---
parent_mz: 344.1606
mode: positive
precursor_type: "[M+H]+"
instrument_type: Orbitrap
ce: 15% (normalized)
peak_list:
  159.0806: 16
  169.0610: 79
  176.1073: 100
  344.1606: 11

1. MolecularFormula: C18H21N3O4
2. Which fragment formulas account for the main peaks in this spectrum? 176.1073 C11H14NO+; 169.0610 C7H9N2O3+; 159.0806 C11H11O+
3. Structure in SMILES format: O=c1[nH]c(=O)c(CNC(=O)c2ccc3c(c2)CCCC3)cn1CCO
